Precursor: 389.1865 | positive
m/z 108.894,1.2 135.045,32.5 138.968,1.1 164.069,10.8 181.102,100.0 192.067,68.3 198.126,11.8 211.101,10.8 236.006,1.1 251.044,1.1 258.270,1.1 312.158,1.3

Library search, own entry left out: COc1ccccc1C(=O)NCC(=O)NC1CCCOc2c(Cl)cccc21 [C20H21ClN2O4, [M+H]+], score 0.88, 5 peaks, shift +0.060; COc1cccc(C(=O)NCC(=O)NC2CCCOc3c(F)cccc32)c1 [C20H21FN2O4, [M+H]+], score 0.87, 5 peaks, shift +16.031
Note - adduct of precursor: [M+H]+
Formula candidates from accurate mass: C17H29F4O3P (+0.5 ppm), C24H24N2O3 (+1.4 ppm), C16H31F2O6P (-8.8 ppm); 99 CHNOPSFCl formulas within 10 ppm
Identify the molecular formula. C24H24N2O3
What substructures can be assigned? amide; methoxy; benzene ring
Translate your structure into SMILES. COc1cccc(C(=O)NCC(=O)NC(Cc2ccccc2)c2ccccc2)c1
Which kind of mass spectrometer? Bruker timsTOF Pro 2
Which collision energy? 20 eV
Collision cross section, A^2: 206.8
